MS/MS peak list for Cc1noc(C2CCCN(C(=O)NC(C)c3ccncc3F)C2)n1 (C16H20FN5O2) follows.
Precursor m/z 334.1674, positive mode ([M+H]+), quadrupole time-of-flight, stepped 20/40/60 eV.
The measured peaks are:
82.066|5% (C5H8N+),
83.025|12%,
95.050|4% (C6H7O+),
110.060|4% (C6H8NO+),
122.061|8% (C7H8NO+),
124.052|6%,
139.087|13% (C7H11N2O+),
151.087|6% (C8H11N2O+),
167.062|9% (C8H8FN2O+),
168.114|18% (C8H14N3O+),
194.093|100% (C9H12N3O2+),
334.168|27% (C16H21FN5O2+)
CCS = 175.9
